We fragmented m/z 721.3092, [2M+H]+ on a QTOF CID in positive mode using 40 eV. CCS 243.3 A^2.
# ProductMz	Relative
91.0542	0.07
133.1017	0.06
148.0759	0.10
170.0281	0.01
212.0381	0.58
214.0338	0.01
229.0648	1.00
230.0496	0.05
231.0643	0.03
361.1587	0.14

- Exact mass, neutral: 360.1508
- Formula: C19H24N2O3S
- What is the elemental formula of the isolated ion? C38H49N4O6S2+
- Top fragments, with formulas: 212.0381 C9H10NO3S+; 148.0759 C9H10NO+; 91.0542 C7H7+
- Fingerprint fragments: 91.0542 = benzyl/tropylium
- Proposed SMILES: CC(=O)Nc1cc(S(=O)(=O)NC(C)CCc2ccccc2)ccc1C
